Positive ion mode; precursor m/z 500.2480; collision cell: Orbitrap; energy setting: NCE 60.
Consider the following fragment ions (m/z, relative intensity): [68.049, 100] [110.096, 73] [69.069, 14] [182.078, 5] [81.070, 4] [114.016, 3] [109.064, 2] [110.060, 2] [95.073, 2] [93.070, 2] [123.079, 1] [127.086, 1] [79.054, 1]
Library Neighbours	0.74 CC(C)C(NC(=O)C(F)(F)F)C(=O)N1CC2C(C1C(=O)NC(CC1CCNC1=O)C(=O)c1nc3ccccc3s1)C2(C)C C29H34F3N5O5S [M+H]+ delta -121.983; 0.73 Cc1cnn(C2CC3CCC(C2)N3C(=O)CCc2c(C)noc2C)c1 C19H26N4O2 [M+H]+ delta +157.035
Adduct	[M+H]+
Neutral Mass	499.2406
Formula	C23H32F3N5O4
Fragments	182.078 C7H11F3NO+, 110.096 C7H12N+, 81.070 C6H9+, 69.069 C5H9+, 68.049 C4H6N+
Smiles	CC(C)(C)C(NC(=O)C(F)(F)F)C(=O)N1CC2C(C1C(=O)NC(C#N)CC1CCNC1=O)C2(C)C
Name	Nirmatrelvir
